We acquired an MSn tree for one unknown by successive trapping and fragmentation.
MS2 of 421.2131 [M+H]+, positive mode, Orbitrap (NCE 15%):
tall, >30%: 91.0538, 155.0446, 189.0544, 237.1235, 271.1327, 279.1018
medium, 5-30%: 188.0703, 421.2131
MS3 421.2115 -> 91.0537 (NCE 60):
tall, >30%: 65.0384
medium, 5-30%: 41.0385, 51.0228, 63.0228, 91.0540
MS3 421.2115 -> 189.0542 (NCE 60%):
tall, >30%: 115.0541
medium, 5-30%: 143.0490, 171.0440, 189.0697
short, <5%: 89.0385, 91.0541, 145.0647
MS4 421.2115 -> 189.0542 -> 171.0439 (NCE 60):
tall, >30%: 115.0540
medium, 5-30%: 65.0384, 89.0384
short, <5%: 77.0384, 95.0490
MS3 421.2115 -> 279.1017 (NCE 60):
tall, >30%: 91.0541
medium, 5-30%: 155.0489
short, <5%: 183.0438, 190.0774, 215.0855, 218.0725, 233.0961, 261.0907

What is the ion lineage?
C25H29N2O4+ -(C18H22N2O4)-> C7H7+
C25H29N2O4+ -(C14H20N2O)-> C11H9O3+ -(H2O)-> C11H7O2+
C25H29N2O4+ -(C7H14N2O)-> C18H15O3+
{"formula": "C25H28N2O4", "smiles": "CC1=C(C(=O)OC2CCCC2C)C(c2ccccc2OCc2ccccc2)NC(=O)N1"}
